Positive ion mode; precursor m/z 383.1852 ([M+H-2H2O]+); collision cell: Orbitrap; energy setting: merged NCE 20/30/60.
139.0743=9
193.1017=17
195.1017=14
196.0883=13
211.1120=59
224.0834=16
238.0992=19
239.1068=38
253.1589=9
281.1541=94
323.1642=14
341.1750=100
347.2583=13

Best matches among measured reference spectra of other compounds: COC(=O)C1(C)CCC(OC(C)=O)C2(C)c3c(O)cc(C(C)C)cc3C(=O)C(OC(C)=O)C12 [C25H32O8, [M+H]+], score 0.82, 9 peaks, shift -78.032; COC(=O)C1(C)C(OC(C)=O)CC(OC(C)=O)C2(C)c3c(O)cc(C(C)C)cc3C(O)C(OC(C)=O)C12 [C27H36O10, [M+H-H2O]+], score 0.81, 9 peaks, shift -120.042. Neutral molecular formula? C23H30O7. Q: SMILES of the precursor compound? COC(=O)C1(C)CCC(=O)C2(C)c3c(O)cc(C(C)C)cc3C(O)C(OC(C)=O)C12.
